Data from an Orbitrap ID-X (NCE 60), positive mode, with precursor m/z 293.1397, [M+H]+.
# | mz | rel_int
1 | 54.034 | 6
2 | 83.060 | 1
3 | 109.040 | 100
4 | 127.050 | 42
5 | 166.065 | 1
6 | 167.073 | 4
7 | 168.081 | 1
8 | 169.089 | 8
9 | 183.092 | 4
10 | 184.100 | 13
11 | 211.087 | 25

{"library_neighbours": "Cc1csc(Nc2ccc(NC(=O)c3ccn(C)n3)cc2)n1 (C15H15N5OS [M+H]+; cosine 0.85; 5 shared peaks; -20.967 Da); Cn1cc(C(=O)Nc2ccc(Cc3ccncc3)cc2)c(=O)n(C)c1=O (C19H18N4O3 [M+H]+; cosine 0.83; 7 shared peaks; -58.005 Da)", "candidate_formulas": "C17H16N4O (0.0 ppm), C11H21ClF4N2 (-1.8 ppm), C12H16F4N4 (+4.5 ppm); 12 CHNOPSFCl formulas within 5 ppm", "formula": "C17H16N4O", "fragments": "211.087 C13H11N2O+, 184.100 C12H12N2+, 169.089 C12H11N+, 167.073 C12H9N+, 109.040 C5H5N2O+", "groups": "amide, benzene ring, pyridine, pyrazole", "smiles": "Cn1ccc(C(=O)Nc2ccc(Cc3ccncc3)cc2)n1"}
